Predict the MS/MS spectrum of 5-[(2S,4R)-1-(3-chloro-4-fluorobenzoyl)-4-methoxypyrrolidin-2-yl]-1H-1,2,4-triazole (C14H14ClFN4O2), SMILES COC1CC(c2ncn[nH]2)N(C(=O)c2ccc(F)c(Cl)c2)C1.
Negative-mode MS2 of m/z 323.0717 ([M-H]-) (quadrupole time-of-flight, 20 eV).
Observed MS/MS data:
- S (above 30% of base peak): 171.997 [C7H4ClFNO-], 291.046 [C13H9ClFN4O-], 323.072 [C14H13ClFN4O2-]
- M (5-30%): 106.042, 150.068 [C7H8N3O-], 153.987 [C7H2ClFN-]
- W (below 5%): 308.048 [C13H10ClFN4O2-]
